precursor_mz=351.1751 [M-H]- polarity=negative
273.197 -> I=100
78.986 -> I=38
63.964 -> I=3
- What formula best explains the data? C18H28N2O3S
- Assign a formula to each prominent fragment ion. 273.197 C17H25N2O-, 78.986 CH3O2S-
- Which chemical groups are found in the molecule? amide; sulfonamide; benzene ring; pyrrolidine
- Elucidated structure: CCc1ccc(C(C)(C)CNC(=O)C2CCCN2S(C)(=O)=O)cc1
- Instrument: Bruker timsTOF Pro 2
- Energy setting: 40 eV
- Collision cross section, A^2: 188.4
